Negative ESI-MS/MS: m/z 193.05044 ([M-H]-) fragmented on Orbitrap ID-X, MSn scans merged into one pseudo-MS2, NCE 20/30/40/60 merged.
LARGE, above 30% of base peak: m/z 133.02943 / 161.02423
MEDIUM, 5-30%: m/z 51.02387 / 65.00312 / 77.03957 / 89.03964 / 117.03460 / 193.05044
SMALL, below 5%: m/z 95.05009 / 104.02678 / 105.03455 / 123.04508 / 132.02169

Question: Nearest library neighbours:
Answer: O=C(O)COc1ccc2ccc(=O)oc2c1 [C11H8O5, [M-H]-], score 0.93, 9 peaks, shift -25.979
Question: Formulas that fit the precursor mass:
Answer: C8H12F2OS (+0.1 ppm), C10H10O4 (-1.0 ppm), C5H11ClN4O2 (+3.4 ppm)
Question: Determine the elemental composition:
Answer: C10H10O4
Question: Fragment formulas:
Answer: 161.02423 C9H5O3-; 133.02943 C8H5O2-; 117.03460 C8H5O-; 89.03964 C7H5-; 65.00312 C4HO-
Question: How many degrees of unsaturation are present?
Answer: 6
Question: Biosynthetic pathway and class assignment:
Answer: Shikimates and Phenylpropanoids / Phenylpropanoids (C6-C3) / Cinnamic acids and derivatives
Question: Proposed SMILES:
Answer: O=C(C=Cc1cc(O)ccc1O)OC
Question: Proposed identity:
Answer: Methyl 2,5-dihydroxycinnamate
Question: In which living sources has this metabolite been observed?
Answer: Murraya paniculata, Azadirachta indica
